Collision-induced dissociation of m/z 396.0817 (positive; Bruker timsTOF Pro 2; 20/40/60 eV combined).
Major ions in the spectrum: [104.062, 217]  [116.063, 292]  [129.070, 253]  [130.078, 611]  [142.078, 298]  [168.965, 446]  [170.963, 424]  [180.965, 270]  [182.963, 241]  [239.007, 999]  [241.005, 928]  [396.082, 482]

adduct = [M+H]+
fragments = 239.007 C11H12BrO+, 180.965 C8H6Br+, 168.965 C7H6Br+, 142.078 C11H10+, 130.078 C10H10+
formula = C18H22BrNO4
name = 1-[4-(4-bromophenyl)oxane-4-carbonyl]piperidine-4-carboxylic acid
smiles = O=C(O)C1CCN(C(=O)C2(c3ccc(Br)cc3)CCOCC2)CC1
